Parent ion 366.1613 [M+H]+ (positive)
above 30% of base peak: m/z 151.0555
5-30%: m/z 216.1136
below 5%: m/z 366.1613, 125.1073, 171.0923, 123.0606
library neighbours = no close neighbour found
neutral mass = 365.1540
candidate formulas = C21H20FN3O2 (+0.2 ppm), C14H25F5NO2P (-0.8 ppm), C10H23ClF3N7O2 (-3.7 ppm); 35 CHNOPSFCl formulas within 5 ppm
formula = C21H20FN3O2
fragments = 216.1136 C12H14N3O+; 151.0555 C9H8FO+
smiles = Cc1nn(CC(=O)NC2CCOc3ccc(F)cc32)cc1-c1ccccc1
instrument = Orbitrap ID-X
collision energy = NCE 20
